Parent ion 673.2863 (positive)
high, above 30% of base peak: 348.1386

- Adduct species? [2M+Na]+
- Composition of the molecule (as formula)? C17H21F2NO3
- Instrument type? Bruker timsTOF Pro 2
- Energy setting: stepped 20/40/60 eV
- CCS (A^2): 258.6
